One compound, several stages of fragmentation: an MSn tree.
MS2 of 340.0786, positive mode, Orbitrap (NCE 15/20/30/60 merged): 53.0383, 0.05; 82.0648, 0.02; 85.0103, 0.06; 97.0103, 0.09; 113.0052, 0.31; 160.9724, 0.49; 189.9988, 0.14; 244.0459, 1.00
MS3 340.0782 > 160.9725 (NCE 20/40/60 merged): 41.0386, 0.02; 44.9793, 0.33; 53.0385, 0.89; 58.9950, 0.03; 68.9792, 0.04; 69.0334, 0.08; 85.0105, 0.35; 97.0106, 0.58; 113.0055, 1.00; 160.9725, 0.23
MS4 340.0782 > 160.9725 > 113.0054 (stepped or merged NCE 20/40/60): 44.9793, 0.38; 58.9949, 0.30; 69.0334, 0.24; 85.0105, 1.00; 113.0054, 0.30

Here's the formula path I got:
C14H18N3O3S2+ -(C9H13N3O)-> C5H5O2S2+ -(OS)-> C5H5OS+
What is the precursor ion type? [M+H]+
What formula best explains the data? C14H17N3O3S2
SMILES: Cc1ccc(S(=O)(=O)N2CCCC(Oc3ncccn3)C2)s1
